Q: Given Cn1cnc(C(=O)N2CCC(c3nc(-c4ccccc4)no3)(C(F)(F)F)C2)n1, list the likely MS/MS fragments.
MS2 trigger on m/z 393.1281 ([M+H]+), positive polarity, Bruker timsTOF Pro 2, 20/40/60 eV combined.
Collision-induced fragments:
83.0241 5
110.0354 100 C4H4N3O+
146.0417 2 C6H6F2NO+
231.0858 5 C9H10F3N4+
275.0758 14
393.1288 47 C17H16F3N6O2+
Ion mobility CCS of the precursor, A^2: 187.5
